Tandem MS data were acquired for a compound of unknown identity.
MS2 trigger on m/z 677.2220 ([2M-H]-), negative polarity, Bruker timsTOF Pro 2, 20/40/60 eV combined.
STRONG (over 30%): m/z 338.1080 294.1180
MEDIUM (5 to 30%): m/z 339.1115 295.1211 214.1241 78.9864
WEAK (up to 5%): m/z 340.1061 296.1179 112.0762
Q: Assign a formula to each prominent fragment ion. 294.1180 C15H20NO3S-; 214.1241 C14H16NO-; 78.9864 CH3O2S-
Composition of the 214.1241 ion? C14H16NO-
Which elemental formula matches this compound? C16H21NO5S
Structure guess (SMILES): CS(=O)(=O)Cc1ccccc1CNC(=O)C1(C(=O)O)CCCC1
Q: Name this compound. 1-({[2-(methanesulfonylmethyl)phenyl]methyl}carbamoyl)cyclopentane-1-carboxylic acid
